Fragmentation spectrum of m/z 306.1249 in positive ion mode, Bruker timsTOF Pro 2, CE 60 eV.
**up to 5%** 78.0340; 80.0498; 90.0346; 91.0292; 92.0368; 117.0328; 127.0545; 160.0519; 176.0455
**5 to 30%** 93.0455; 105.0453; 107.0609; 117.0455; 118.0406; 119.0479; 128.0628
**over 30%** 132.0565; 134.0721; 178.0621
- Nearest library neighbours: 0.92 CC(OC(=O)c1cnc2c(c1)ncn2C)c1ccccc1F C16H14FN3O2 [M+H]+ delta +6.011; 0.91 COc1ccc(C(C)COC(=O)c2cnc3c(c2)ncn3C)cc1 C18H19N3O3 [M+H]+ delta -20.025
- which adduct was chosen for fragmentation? [M+H]+
- Empirical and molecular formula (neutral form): C18H15N3O2
- Can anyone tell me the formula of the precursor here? C18H16N3O2+
- Product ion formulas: 178.0621 C8H8N3O2+; 134.0721 C7H8N3+; 132.0565 C7H6N3+; 128.0628 C10H8+; 119.0479 C8H7O+
- What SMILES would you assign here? C#CC(Cc1ccccc1)OC(=O)c1cnc2c(c1)ncn2C
- Compound: 1-phenylbut-3-yn-2-yl 3-methyl-3H-imidazo[4,5-b]pyridine-6-carboxylate
